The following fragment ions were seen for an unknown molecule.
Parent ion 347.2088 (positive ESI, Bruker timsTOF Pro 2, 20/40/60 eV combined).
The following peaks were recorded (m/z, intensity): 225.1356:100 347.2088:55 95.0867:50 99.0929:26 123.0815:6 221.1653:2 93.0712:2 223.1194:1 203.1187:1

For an [M+H]+ ion, the uncharged species has mass 347.2088 - 1.0073 = 346.2015 Da.
26 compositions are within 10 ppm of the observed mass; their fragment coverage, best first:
C11H26N10OS +1.0 ppm, 100%
C18H26N4O3 +3.0 ppm, 100%
C11H23FN10O2 +7.4 ppm, 100%
Tied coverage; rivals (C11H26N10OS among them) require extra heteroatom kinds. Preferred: C18H26N4O3, +3.0 ppm, RDBE 8.
Working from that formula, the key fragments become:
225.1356 C10H17N4O2+, loss of C8H10O
123.0815 C8H11O+, loss of C10H16N4O2
99.0929 C5H11N2+, loss of C13H16N2O3
95.0867 C7H11+, loss of C11H16N4O3
Fragment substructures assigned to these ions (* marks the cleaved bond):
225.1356 *N1CCN(CC(=O)Nc2cc(C)on2)CC1
123.0815 *C(=O)C1CC2CCC1C2
99.0929 *CN1CCN(*)CC1
95.0867 *C1CC2CCC1C2
Annotation: Cc1cc(NC(=O)CN2CCN(C(=O)C3CC4CCC3C4)CC2)no1, C18H26N4O3
